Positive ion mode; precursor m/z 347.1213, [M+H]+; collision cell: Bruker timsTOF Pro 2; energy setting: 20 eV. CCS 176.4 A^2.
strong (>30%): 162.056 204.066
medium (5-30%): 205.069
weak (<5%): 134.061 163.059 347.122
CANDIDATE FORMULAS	C18H16F2N2O3 (+3.2 ppm), C12H19ClN6O4 (-4.6 ppm), C15H18ClF3N4 (-9.2 ppm), C12H21ClF2N2O5 (+9.6 ppm), C24H14N2O (+9.9 ppm); 90 CHNOPSFCl formulas within 10 ppm
FORMULA	C18H16F2N2O3
PRECURSOR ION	C18H17F2N2O3+
SMILES	CN(C(=O)CCN1C(=O)COc2ccccc21)c1cc(F)ccc1F
NAME	N-(2,5-difluorophenyl)-N-methyl-3-(3-oxo-3,4-dihydro-2H-1,4-benzoxazin-4-yl)propanamide
